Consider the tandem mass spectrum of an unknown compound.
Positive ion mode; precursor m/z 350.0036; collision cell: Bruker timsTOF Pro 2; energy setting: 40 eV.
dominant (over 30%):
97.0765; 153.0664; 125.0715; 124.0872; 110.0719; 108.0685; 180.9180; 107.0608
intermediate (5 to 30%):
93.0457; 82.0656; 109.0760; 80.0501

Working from [M+H]+: M = 350.0036 - 1.0073 = 348.9963 Da.
115 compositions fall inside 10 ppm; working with C11H12ClN3O4S2 (+1.6 ppm; RDBE 7).
Subformula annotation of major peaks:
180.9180 C4H2ClO2S2+, loss of C7H11N3O2
153.0664 C7H9N2O2+, loss of C4H4ClNO2S2
125.0715 C6H9N2O+, loss of C5H4ClNO3S2
124.0872 C6H10N3+, loss of C5H3ClO4S2
110.0719 C5H8N3+, loss of C6H5ClO4S2
109.0760 C6H9N2+, loss of C5H4ClNO4S2
108.0685 C6H8N2+, loss of C5H5ClNO4S2
107.0608 C6H7N2+, loss of C5H6ClNO4S2
97.0765 C5H9N2+, loss of C6H4ClNO4S2
Suggested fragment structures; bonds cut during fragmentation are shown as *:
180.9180 *S(=O)(=O)c1ccc(Cl)s1
153.0664 *C(C(=O)O)c1cnn(C)c1C
124.0872 *NC(*)c1cnn(C)c1C
109.0760 *C(*)c1cnn(C)c1C
Annotation: Cc1c(C(NS(=O)(=O)c2ccc(Cl)s2)C(=O)O)cnn1C, C11H12ClN3O4S2
